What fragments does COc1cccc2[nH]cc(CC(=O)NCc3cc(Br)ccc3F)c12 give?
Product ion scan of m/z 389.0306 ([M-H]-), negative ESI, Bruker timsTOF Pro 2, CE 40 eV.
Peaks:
78.919 24 Br-
144.045 22 C9H6NO-
145.053 100 C9H7NO-
187.051 16 C10H7N2O2-
